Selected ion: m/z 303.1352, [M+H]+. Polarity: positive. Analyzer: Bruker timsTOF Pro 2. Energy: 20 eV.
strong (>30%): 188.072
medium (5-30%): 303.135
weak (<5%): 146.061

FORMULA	C16H18N2O4
SMILES	C1Cc2cc(C(=O)NC3CC(C(=O)O)C3)ccc2N1C(C)=O
